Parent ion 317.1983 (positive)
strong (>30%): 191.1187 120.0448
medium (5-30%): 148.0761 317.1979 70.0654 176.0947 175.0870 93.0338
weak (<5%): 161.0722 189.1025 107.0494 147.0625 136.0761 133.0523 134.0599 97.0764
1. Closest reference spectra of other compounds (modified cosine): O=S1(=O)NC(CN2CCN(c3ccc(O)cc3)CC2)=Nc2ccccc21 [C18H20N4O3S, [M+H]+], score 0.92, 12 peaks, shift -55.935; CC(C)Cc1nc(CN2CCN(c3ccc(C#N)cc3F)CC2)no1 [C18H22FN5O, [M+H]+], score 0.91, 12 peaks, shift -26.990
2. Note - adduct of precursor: [M+H]+
3. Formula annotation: C17H24N4O2
4. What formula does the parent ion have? C17H25N4O2+
5. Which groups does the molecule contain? phenol; tertiary amine; aniline nitrogen; benzene ring; piperazine
6. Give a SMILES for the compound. CC(C)Cc1nc(CN2CCN(c3ccc(O)cc3)CC2)no1
7. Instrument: Bruker timsTOF Pro 2
8. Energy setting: stepped 20/40/60 eV
9. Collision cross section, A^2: 183.8
